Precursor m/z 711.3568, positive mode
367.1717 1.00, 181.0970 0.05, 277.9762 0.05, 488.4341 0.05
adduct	[2M+Na]+
formula	C16H23F3N4O
fragments	367.1717 C16H23F3N4NaO+
rdbe	6
instrument	Bruker timsTOF Pro 2
collision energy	60 eV
ccs	234.2
